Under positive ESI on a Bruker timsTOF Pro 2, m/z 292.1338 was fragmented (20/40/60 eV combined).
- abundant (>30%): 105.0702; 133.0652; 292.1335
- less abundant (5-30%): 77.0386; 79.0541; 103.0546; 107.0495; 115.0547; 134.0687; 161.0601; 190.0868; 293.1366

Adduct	[M+H]+
Candidate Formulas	C19H17NO2 (+2.0 ppm), C12H22FN3S2 (+9.0 ppm), C16H21NO2S (-9.5 ppm), C10H20F3NO5 (-9.7 ppm); 24 CHNOPSFCl formulas within 10 ppm
Formula	C19H17NO2
Rdbe	12
Groups	amide, benzene ring, alkyne
Name	N-(3-phenylprop-2-yn-1-yl)-3,4-dihydro-2H-1-benzopyran-3-carboxamide
Smiles	O=C(NCC#Cc1ccccc1)C1COc2ccccc2C1
